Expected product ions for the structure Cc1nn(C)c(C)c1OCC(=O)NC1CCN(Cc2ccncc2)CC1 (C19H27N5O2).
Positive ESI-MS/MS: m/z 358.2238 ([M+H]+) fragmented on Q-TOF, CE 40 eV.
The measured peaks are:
233.1525   10, 218.1291   10 [C12H16N3O+], 175.1237   65 [C11H15N2+], 174.1154   19 [C11H14N2+], 173.1072   15 [C11H13N2+], 145.0771   7 [C9H9N2+], 139.0873   8 [C7H11N2O+], 133.0766   8 [C8H9N2+], 125.0716   12 [C6H9N2O+], 121.0773   20 [C7H9N2+], 107.0614   15 [C6H7N2+], 106.0656   10 [C7H8N+], 98.0608   17 [C5H8NO+], 96.0815   12 [C6H10N+], 93.0580   100 [C6H7N+], 92.0501   20 [C6H6N+], 82.0655   75 [C5H8N+], 80.0498   11 [C5H6N+]
